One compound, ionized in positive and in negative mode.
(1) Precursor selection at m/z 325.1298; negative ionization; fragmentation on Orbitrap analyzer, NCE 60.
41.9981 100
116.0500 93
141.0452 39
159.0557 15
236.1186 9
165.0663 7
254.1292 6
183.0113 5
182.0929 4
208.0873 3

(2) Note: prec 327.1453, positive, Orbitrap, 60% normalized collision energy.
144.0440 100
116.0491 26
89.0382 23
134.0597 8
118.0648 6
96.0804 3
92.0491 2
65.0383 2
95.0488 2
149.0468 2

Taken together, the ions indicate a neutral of 326.1371 from 325.1298 as [M-H]-, 326.1380 from 327.1453 as [M+H]+.
{"formula": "C17H18N4O3", "fragments": "from the [M+H]+ precursor, 144.0440 C9H6NO+; 134.0597 C8H8NO+; 118.0648 C8H8N+; 116.0491 C8H6N+; 89.0382 C7H5+", "smiles": "O=C1NC(=O)C2(CCCCC2NC(=O)c2cc3ccccc3[nH]2)N1"}
